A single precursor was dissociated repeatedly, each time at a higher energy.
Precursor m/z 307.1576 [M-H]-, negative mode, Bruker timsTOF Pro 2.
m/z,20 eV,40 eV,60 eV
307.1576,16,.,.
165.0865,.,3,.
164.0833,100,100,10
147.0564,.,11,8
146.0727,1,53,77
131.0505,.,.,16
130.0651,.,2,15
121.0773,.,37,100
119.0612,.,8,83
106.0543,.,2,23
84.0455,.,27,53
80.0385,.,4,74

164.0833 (C8H10N3O-) rules the low-energy spectrum, and 121.0773 (C7H9N2-) rules the high-energy one.
1. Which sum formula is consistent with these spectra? C18H20N4O
2. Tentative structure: Cc1cc2cc(CNC(=O)C3CCn4cncc4C3)ccc2[nH]1
